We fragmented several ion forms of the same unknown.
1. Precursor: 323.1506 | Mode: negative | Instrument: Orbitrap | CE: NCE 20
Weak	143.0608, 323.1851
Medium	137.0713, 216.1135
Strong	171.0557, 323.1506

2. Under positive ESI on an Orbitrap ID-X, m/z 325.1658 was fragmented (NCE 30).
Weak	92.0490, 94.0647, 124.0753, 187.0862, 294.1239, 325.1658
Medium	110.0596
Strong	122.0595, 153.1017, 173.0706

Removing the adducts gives 324.1579 from 323.1506 as [M-H]-, 324.1585 from 325.1658 as [M+H]+.
Formula	C18H20N4O2
Fragments	from the [M+H]+ precursor, 294.1239 C17H16N3O2+, 173.0706 C10H9N2O+, 153.1017 C8H13N2O+, 122.0595 C7H8NO+, 110.0596 C6H8NO+
Smiles	COc1ncccc1CN(C)C(=O)CCc1nc2ccccc2[nH]1
Name	3-(1H-1,3-BENZODIAZOL-2-YL)-N-[(2-METHOXYPYRIDIN-3-YL)METHYL]-N-METHYLPROPANAMIDE
